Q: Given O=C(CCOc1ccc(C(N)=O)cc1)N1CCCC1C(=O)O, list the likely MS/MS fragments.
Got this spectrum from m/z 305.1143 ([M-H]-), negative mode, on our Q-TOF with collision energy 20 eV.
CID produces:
93.0338 / 4 (C6H5O-)
122.0606 / 3 (C7H8NO-)
124.0763 / 9 (C7H10NO-)
136.0402 / 100 (C7H6NO2-)
168.0666 / 82 (C8H10NO3-)
CCS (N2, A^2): 239.4
